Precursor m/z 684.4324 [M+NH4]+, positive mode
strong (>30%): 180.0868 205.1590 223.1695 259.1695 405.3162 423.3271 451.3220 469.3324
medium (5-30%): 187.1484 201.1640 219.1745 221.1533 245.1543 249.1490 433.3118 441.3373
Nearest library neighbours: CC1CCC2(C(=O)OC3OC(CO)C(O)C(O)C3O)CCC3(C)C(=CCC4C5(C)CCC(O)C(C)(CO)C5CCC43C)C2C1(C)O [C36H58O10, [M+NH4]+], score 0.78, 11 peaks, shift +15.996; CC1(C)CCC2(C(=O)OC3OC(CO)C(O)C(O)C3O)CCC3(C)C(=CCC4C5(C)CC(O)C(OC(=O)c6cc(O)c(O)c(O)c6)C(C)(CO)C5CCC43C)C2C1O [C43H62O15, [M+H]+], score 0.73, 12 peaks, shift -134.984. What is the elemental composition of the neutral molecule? C36H58O11. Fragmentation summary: 469.3324 C30H45O4+, 451.3220 C30H43O3+, 423.3271 C29H43O2+. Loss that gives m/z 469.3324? C6H17NO7. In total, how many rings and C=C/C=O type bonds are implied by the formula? 8. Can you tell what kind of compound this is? Lipids and lipid-like molecules > Prenol lipids > Triterpenoids. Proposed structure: CC1(C)CCC2(C(=O)OC3OC(CO)C(O)C(O)C3O)CCC3(C)C(=CCC4C5(C)CC(O)C(O)C(C)(C)C5C(O)CC43C)C2C1O. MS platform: Orbitrap ID-X. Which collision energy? 20% (normalized).
